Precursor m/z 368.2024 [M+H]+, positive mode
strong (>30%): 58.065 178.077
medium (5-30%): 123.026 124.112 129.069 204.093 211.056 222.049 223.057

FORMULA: C23H29NOS
DIAGNOSTIC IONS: 58.065 = dimethyliminium
SMILES: CN(C)CC1CCCCC1C1(O)c2ccccc2CSc2ccccc21
INSTRUMENT: Orbitrap ID-X
COLLISION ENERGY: NCE 60%
